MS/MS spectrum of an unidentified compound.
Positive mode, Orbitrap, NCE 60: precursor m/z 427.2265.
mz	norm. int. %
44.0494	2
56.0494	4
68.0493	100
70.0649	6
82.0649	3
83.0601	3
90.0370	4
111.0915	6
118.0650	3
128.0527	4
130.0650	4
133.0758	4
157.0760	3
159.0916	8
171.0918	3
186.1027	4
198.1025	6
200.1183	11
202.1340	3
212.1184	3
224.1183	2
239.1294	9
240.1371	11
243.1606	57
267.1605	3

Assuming [M+H]+, subtracting the adduct gives 427.2265 - 1.0073 = 426.2192 Da for the neutral.
formula_candidates=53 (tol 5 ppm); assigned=C22H30N6OS; error=-2.2 ppm; rdbe=11
Key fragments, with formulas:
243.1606 C14H19N4+, loss of C8H12N2OS
239.1294 C14H15N4+, loss of C8H16N2OS
200.1183 C12H14N3+, loss of C10H17N3OS
198.1025 C12H12N3+, loss of C10H19N3OS
159.0916 C10H11N2+, loss of C12H20N4OS
111.0915 C6H11N2+, loss of C16H20N4OS
70.0649 C4H8N+, loss of C18H23N5OS; pyrrolinium (proline/pyrrolidine immonium)
68.0493 C4H6N+, loss of C18H25N5OS
56.0494 C3H6N+, loss of C19H25N5OS
Identification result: Teneligliptin (C22H30N6OS) with SMILES Cc1cc(N2CCN(C3CNC(C(=O)N4CCSC4)C3)CC2)n(-c2ccccc2)n1.
What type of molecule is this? Organic acids and derivatives > Carboxylic acids and derivatives > Amino acids, peptides, and analogues
